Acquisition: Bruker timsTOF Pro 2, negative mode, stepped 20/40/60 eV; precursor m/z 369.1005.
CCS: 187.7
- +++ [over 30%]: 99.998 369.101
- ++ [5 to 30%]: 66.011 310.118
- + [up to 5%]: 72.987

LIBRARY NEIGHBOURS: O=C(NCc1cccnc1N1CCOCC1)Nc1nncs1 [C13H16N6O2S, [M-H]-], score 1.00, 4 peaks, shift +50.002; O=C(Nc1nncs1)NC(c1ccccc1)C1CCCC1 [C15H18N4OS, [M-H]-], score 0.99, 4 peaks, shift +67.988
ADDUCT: [M-H]-
NEUTRAL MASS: 370.1075
CANDIDATE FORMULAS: C17H23Cl2F3O (-0.1 ppm), C16H17F3N4OS (+0.7 ppm), C18H21ClF2N2S (-1.2 ppm), C19H19N2O4P (-1.3 ppm), C11H24ClN6O2PS (-8.1 ppm); 124 CHNOPSFCl formulas within 10 ppm
FORMULA: C16H17F3N4OS
PRECURSOR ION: C16H16F3N4OS-
FRAGMENTS: 99.998 C2H2N3S-
SMILES: O=C(NCC1(c2cccc(C(F)(F)F)c2)CCCC1)Nc1nncs1
